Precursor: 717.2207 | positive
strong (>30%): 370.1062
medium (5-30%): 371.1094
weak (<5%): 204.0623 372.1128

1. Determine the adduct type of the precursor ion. [2M+Na]+
2. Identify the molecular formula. C18H18FNO5
3. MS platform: Bruker timsTOF Pro 2
4. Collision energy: stepped 20/40/60 eV
5. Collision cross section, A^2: 268.8
